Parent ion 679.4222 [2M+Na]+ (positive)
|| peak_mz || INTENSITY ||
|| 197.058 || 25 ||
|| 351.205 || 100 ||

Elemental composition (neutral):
C20H28N2O2
Any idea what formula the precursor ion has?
C40H56N4NaO4+
What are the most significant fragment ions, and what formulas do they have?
351.205 C20H28N2NaO2+, 197.058 C11H10NaO2+
Ring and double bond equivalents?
8
Inferred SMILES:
CCC(CC)CN(CCC#N)C(=O)c1cccc2c1OC(C)(C)C2
Which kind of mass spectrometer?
Bruker timsTOF Pro 2
Which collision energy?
60 eV
Collision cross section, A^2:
260.4
